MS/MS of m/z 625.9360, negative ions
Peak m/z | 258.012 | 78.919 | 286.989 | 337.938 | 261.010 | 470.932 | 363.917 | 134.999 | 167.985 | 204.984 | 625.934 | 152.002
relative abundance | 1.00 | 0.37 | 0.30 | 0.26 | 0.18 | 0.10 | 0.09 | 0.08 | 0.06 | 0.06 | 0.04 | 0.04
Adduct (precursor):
[M-H]-
Assigned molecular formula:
C24H17BrCl2FN3O5S
Notable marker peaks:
78.919 = bromide
Which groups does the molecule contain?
amide, nitrile, sulfonamide, benzene ring, aryl fluoride, aryl chloride, aryl bromide
Compound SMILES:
C(C(=O)Nc1ccc(S(=O)(=O)NC(=O)CC)cc1Cl)c1ccc(Br)c(Oc2cc(Cl)cc(C#N)c2)c1F
What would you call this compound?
Elsulfavirine
Instrument:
Orbitrap ID-X
CE:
NCE 30%
